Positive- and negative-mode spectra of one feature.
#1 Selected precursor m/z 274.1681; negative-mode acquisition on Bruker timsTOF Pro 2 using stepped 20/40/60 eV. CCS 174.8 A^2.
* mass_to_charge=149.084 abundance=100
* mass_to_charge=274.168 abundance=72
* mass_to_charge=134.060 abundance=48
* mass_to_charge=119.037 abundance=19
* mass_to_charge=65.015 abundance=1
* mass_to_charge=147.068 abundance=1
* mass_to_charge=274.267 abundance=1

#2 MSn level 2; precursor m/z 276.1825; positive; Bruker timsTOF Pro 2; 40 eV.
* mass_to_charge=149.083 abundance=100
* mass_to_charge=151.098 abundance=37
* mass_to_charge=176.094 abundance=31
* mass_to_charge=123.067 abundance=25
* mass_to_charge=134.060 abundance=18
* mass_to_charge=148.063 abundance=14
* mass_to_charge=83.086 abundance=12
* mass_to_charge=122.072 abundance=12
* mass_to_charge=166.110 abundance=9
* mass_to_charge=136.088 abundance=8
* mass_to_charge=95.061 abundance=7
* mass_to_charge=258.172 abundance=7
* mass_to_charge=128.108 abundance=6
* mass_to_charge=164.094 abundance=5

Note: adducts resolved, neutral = 275.1754 from 274.1681 as [M-H]-; 275.1752 from 276.1825 as [M+H]+.
1. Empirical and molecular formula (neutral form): C14H21N5O
2. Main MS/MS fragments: from the [M-H]- precursor, 149.084 C7H9N4-; 119.037 C5H3N4-
3. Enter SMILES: CCc1nn(C)c2[nH]nc(NC(=O)C3CCCCC3)c12
4. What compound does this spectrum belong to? N-{4-ethyl-6-methyl-1H,6H-[1,2]diazolo[3,4-c]pyrazol-3-yl}cyclohexanecarboxamide
